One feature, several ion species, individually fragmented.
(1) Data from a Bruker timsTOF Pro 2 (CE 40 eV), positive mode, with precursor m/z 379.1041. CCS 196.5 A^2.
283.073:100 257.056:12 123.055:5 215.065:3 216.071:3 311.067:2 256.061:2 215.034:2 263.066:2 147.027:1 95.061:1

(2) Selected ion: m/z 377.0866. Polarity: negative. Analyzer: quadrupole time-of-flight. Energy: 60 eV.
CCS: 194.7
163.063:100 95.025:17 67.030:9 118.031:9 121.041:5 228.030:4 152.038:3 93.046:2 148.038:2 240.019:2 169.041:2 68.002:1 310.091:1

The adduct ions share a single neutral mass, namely 378.0968 from 379.1041 as [M+H]+, 378.0939 from 377.0866 as [M-H]-.
Question: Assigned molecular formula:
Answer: C17H16F2N4O2S
Question: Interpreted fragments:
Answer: from the [M-H]- precursor, 228.030 C10H8F2NOS-, 121.041 C6H5N2O-, 67.030 C3H3N2-
Question: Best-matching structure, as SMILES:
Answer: Cc1sc(NC(=O)C(C)n2ccnc2)nc1-c1ccc(OC(F)F)cc1
